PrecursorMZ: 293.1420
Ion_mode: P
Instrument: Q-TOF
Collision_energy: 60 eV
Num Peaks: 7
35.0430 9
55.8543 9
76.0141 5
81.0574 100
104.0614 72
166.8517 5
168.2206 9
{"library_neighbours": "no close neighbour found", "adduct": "[M+H-H2O]+", "neutral_mass": "310.1448", "candidate_formulas": "C16H23ClN2O2 (+1.6 ppm), C14H28ClO3P (-3.8 ppm), C12H21F3N4S (+4.5 ppm), C9H17F3N8O (-7.9 ppm), C11H20F6N2O (-8.7 ppm); 32 CHNOPSFCl formulas within 10 ppm", "formula": "C16H23ClN2O2", "precursor_ion": "C16H22ClN2O+", "groups": "amide, alcohol, primary amine, benzene ring, aryl chloride", "smiles": "CC(c1ccccc1Cl)N(C(=O)CC(CN)CO)C1CC1"}
